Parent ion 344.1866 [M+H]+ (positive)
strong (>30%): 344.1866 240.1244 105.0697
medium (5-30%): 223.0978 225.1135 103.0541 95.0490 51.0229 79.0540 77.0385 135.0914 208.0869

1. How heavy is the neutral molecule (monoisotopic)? 343.1797
2. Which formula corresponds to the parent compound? C21H21N5
3. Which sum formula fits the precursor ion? C21H22N5+
4. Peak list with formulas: 240.1244 C13H14N5+, 223.0978 C13H11N4+, 105.0697 C8H9+
5. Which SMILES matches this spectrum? Cc1nnc(NCCc2ccccc2)c2nn(-c3ccccc3)c(C)c12
6. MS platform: Orbitrap ID-X, MSn scans merged into one pseudo-MS2
7. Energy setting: stepped or merged NCE 20/40/60
